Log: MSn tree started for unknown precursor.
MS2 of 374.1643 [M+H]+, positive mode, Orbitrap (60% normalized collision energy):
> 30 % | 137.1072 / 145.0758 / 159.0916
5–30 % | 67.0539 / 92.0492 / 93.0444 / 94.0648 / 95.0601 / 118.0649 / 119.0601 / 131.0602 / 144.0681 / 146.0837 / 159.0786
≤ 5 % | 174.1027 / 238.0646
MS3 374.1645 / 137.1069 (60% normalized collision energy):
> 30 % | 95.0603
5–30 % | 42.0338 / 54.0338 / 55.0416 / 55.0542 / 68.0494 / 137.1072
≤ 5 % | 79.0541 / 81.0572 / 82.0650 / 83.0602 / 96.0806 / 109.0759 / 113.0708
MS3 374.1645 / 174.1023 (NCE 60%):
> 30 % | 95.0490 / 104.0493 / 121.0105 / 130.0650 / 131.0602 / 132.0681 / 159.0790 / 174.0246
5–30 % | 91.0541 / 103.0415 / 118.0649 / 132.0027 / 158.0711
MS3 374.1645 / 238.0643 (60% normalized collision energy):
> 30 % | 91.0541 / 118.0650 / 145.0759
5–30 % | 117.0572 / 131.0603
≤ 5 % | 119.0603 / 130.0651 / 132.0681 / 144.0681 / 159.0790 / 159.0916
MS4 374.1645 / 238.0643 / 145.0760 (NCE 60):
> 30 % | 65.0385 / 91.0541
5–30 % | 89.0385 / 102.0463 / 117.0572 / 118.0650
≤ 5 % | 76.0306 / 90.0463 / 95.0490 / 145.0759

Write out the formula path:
C18H24N5O2S+, minus C10H11N3O2S gives C8H13N2+
C18H24N5O2S+, minus C8H12N2O2S gives C10H12N3+
C18H24N5O2S+, minus C8H12N2 gives C10H12N3O2S+, minus CH3NO2S gives C9H9N2+
1. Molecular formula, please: C18H23N5O2S
2. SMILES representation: Cn1nc2c(c1S(=O)(=O)NCCc1nn(C)c3ccccc13)CCCC2
